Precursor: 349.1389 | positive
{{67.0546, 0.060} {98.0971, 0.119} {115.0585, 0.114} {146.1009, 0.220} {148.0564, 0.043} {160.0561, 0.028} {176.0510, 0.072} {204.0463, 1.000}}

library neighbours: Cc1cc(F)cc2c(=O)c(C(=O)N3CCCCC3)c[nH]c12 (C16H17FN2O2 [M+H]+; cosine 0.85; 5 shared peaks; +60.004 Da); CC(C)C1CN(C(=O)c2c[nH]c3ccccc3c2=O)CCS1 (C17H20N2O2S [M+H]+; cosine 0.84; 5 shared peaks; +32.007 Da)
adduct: [M+H]+
formula: C18H21FN2O2S
fragments: 204.0463 C11H7FNO2+; 176.0510 C10H7FNO+; 146.1009 C7H16NS+; 115.0585 C6H11S+; 98.0971 C6H12N+
smiles: CSC1CCCC1N(C)C(=O)c1c[nH]c2c(C)cc(F)cc2c1=O
instrument: Bruker timsTOF Pro 2
collision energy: 40 eV
ccs: 180.5
